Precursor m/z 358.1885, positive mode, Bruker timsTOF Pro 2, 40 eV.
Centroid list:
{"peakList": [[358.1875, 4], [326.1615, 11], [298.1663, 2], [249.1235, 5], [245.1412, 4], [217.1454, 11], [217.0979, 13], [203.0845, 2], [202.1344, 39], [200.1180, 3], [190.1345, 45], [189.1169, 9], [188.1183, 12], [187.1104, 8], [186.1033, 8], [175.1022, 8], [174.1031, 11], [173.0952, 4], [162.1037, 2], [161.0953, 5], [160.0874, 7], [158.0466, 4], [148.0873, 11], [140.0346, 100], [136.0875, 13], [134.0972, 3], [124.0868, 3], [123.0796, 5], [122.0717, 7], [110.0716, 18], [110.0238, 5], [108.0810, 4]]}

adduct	[M+H]+
formula	C18H23N5O3
smiles	c1(C2CN(C(=O)c3coc(COC)n3)CC2C2CC2)nc(C2CC2)n[nH]1
